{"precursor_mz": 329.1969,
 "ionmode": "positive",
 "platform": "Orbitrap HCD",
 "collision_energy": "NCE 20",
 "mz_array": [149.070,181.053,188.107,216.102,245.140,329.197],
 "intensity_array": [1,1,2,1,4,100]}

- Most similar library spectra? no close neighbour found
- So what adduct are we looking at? [M+H]+
- Which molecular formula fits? C18H24N4O2
- Structure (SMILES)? CC1CCN(c2nnc(-c3ccc4c(c3)OCCO4)n2C)CC1C
